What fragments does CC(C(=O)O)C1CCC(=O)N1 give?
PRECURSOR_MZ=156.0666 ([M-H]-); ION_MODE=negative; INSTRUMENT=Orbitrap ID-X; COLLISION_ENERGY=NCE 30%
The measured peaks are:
41.9981 (100, CNO-), 73.0291 (15, C3H5O2-), 58.0294 (14, C2H4NO-), 156.0663 (13, C7H10NO3-), 112.0765 (3, C6H10NO-)
